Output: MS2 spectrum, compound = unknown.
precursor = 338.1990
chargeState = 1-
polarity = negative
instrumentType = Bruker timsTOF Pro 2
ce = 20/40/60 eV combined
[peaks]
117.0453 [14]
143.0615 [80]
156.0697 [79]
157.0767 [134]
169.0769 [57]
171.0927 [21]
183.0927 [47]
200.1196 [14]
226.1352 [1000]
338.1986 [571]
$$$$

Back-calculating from [M-H]-, 338.1990 + 1.0073 yields a neutral mass of 339.2063 Da.
Formula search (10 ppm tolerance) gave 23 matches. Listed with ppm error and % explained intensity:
C19H25N5O +1.1 ppm, 99%
C16H26FN5O2 -2.3 ppm, 24%
C11H29N7O3S +3.0 ppm, 84%
C12H30N5O4P +8.1 ppm, 75%
The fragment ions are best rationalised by C19H25N5O (delta +1.1 ppm, RDBE 10).
Formulas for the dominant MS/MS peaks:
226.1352 C14H16N3-, loss of C5H8N2O
169.0769 C11H9N2-, loss of C8H15N3O
157.0767 C10H9N2-, loss of C9H15N3O
156.0697 C10H8N2-, loss of C9H16N3O
143.0615 C9H7N2-, loss of C10H17N3O
The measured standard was 2-(1-{1-[3-(propan-2-yl)-1,2,4-oxadiazol-5-yl]ethyl}piperidin-4-yl)-1H-1,3-benzodiazole (C19H25N5O), SMILES CC(C)c1noc(C(C)N2CCC(c3nc4ccccc4[nH]3)CC2)n1.
